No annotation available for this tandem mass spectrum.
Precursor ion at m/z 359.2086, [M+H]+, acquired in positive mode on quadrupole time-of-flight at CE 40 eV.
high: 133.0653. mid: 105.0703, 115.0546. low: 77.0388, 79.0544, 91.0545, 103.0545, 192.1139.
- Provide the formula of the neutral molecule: C19H26N4O3
- What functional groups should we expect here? amide; alcohol; benzene ring
- In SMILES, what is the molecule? CCc1ccccc1C(=O)NCC1CC(c2nn(C)c(=O)n2C)CC1O
